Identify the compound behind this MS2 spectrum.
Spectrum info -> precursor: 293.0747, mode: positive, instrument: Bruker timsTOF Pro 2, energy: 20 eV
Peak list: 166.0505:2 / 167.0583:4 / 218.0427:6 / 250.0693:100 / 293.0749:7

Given [M+H]+, one obtains M = 293.0747 - 1.0073 = 292.0674 Da.
55 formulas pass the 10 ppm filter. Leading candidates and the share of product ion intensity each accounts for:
C11H11F3N2O4 +1.1 ppm, 100%
C9H8N8O4 +2.0 ppm, 100%
C8H12F4N2O5 -2.8 ppm, 100%
The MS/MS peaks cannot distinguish C11H11F3N2O4 from C9H8N8O4. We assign C11H11F3N2O4 (+1.1 ppm error, RDBE 6).
Sub-formulas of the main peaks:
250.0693 C10H11F3NO3+, loss of isocyanic acid (CHNO)
218.0427 C9H7F3NO2+, loss of C2H5NO2
Pretty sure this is C(F)(F)(F)COc1cc(C(=O)OC)ccc1NC(N)=O - formula checks out as C11H11F3N2O4.
